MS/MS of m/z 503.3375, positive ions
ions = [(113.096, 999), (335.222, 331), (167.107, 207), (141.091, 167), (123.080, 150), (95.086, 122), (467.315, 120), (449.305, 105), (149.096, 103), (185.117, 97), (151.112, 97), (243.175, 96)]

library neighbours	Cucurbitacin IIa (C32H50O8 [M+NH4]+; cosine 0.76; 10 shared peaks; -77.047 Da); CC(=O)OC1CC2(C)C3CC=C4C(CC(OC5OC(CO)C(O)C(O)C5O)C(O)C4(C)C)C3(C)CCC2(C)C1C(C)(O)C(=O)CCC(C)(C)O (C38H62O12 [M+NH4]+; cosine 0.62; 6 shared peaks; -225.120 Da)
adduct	[M+H-H2O]+
formula	C30H48O7
np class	Terpenoids; Triterpenoids
smiles	CC(C)(O)CCC(=O)C(C)(O)C1C(O)CC2(C)C3CC=C4C(CC(O)C(O)C4(C)C)C3(C)C(=O)CC12C
name	Cucurbitacin IIb
reported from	Hemsleya pengxianensis, Hemsleya macrosperma and 4 more
instrument	Orbitrap ID-X
collision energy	30% (normalized)
